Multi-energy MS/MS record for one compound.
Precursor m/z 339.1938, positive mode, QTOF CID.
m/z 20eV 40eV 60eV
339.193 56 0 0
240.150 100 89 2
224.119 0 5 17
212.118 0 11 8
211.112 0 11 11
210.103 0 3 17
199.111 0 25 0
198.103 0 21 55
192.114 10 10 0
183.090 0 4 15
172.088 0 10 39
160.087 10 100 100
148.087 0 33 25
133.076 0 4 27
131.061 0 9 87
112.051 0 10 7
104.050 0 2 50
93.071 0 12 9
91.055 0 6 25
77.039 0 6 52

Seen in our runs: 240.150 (C15H18N3+) tops the low-energy scan, 160.087 (C9H10N3+) tops the high-energy scan.
ADDUCT	[M+H]+
FORMULA	C18H22N6O
SMILES	c1c(C)nc(N2CCC(C3CC3)C2c2n[nH]c(=O)n2C)c(C#N)c1C
